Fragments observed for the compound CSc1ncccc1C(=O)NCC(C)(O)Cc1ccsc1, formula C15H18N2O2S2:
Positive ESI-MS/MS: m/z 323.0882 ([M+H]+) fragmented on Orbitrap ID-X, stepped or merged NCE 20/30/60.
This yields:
58.995=55 80.049=75 96.044=304 97.010=168 103.054=57 110.990=34
124.021=333 137.042=818 152.016=999 181.043=147 305.078=250 323.089=94
